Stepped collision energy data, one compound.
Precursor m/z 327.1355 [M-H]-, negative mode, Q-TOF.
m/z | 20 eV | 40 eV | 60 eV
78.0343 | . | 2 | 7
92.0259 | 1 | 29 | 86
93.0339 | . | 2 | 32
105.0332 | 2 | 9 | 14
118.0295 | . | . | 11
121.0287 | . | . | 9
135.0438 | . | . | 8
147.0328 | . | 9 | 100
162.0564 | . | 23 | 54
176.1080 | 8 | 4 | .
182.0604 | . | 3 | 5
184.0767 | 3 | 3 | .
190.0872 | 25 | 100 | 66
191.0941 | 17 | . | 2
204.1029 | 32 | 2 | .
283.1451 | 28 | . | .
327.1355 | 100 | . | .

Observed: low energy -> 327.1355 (C18H19N2O4-) base peak; high energy -> 147.0328 (C8H5NO2-) base peak.
FORMULA	C18H20N2O4
SMILES	CCCC(NC(=O)c1cccc(OCc2cccnc2)c1)C(=O)O
